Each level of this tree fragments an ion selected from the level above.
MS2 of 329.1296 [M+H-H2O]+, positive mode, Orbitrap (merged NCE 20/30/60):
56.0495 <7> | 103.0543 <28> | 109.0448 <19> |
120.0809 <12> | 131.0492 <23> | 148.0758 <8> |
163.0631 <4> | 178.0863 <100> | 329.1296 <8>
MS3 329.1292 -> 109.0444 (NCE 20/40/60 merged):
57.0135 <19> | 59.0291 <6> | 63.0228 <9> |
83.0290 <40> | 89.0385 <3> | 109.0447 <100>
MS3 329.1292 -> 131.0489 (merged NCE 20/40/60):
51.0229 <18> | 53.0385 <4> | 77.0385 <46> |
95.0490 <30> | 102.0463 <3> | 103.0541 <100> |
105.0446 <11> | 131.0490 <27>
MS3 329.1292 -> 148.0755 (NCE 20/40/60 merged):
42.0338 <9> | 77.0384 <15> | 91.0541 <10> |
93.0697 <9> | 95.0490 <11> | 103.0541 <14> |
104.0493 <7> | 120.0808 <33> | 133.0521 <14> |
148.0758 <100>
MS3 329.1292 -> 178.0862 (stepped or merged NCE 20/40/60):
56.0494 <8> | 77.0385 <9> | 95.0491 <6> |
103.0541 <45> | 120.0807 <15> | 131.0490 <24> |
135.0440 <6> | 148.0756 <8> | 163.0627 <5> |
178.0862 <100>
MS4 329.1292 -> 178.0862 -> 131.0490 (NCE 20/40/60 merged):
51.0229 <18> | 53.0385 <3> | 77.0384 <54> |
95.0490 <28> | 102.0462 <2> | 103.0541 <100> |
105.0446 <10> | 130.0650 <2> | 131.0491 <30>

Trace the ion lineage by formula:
C18H18FN2O3+ -(C11H12N2O3)-> C7H6F+
C18H18FN2O3+ -(C9H11FN2O2)-> C9H7O+
C18H18FN2O3+ -(C9H8FNO2)-> C9H10NO+
C18H18FN2O3+ -(C8H6FNO)-> C10H12NO2+ -(CH5NO)-> C9H7O+
Question: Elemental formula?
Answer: C18H19FN2O4
Question: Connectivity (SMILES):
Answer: CC(O)(CNC(=O)NCc1ccc(F)cc1)c1ccc2c(c1)OCO2
